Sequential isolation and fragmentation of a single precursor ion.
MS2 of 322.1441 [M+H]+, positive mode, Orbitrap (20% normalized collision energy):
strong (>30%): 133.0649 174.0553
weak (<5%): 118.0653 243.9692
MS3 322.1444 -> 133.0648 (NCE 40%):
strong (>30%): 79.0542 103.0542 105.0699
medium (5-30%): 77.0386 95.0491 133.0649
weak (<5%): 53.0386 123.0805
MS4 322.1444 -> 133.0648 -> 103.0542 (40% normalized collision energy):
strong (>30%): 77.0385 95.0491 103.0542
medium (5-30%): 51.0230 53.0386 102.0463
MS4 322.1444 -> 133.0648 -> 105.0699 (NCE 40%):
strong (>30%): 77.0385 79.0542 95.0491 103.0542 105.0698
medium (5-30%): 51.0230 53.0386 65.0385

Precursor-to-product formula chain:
C20H20NO3+ -(C11H11NO2)-> C9H9O+ -(CH2O)-> C8H7+
C20H20NO3+ -(C11H11NO2)-> C9H9O+ -(CO)-> C8H9+
FORMULA: C20H19NO3
NAME: Auxinole
SMILES: Cc1ccc(C(=O)CC(C(=O)O)c2c[nH]c3ccccc23)c(C)c1
